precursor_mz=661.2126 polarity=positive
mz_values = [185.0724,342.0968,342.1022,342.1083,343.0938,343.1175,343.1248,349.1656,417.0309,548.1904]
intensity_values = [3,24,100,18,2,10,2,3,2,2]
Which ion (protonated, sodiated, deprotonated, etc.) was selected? [2M+Na]+. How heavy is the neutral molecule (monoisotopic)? 319.1132. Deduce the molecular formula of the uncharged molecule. C16H15F2N3O2. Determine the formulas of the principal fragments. 342.1022 C16H15F2N3NaO2+. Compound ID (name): 3-[(2,6-difluorophenyl)formamido]-N-(5-methylpyridin-2-yl)propanamide. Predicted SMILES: Cc1ccc(NC(=O)CCNC(=O)c2c(F)cccc2F)nc1. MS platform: Bruker timsTOF Pro 2. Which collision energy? 40 eV.
